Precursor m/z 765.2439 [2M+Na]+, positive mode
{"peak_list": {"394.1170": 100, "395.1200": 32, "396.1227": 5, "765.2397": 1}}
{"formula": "C22H17N3O3", "fragments": "394.1170 C22H17N3NaO3+", "rdbe": "16", "instrument": "Bruker timsTOF Pro 2", "collision_energy": "stepped 20/40/60 eV", "ccs": "269.8"}
